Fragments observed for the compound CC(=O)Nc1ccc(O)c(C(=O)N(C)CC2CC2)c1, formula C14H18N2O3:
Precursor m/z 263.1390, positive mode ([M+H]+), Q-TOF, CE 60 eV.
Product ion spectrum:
strong (>30%): 80.0498 108.0450
medium (5-30%): 79.0414 81.0335 134.0483
weak (<5%): 65.0393 77.0386 92.0495 93.0346 94.0660 107.0371 109.0277 110.0602 122.0599 136.0406 178.0496
CCS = 160.4
